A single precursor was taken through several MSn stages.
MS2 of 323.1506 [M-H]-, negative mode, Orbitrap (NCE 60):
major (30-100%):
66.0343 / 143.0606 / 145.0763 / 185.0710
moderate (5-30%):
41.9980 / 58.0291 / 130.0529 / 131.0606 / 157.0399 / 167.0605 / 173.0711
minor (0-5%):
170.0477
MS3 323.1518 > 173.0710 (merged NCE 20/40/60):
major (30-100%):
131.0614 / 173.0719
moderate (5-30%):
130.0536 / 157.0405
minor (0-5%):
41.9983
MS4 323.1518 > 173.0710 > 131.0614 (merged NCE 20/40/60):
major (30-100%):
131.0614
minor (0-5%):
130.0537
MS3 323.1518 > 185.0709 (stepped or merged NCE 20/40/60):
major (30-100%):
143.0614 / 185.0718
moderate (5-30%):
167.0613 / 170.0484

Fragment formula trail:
C18H19N4O2- -(C8H10N2O)-> C10H9N2O- -(C2H2O)-> C8H7N2-
C18H19N4O2- -(C7H10N2O)-> C11H9N2O-
{"formula": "C18H20N4O2", "smiles": "CC(=O)Nc1cccc2c1ccn2CC(=O)NCCn1cccc1"}
